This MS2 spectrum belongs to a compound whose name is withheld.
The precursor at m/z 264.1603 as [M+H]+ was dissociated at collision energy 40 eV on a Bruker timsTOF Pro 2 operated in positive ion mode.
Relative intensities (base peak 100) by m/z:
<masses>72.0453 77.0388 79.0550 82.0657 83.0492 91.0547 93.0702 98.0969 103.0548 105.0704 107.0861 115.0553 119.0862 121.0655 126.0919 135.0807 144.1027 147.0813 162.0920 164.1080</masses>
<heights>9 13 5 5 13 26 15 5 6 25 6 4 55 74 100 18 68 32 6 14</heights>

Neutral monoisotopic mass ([M+H]+): 264.1603 - 1.0073 = 263.1530 Da
Neutral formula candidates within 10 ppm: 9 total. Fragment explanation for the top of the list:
C12H22FNO4 -1.0 ppm, 40%
C15H21NO3 +3.3 ppm, 100%
C9H22N5O2P +7.3 ppm, 56%
C8H18FN7O2 +9.2 ppm, 71%
C12H25NO3S -9.5 ppm, 40%
The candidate C15H21NO3 wins on explained fragment intensity; error +3.3 ppm, RDBE 6.
Top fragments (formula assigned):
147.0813 C10H11O+, loss of C5H11NO2
144.1027 C7H14NO2+, loss of C8H8O
135.0807 C9H11O+, loss of C6H11NO2
126.0919 C7H12NO+, loss of C8H10O2
121.0655 C8H9O+, loss of C7H13NO2
119.0862 C9H11+, loss of C6H11NO3
105.0704 C8H9+, loss of C7H13NO3
93.0702 C7H9+, loss of C8H13NO3
91.0547 C7H7+, loss of C8H15NO3; benzyl/tropylium
We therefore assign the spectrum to C(C)(C)C(O)C(=O)N1CCOc2ccc(C)cc2C1, a compound of formula C15H21NO3.
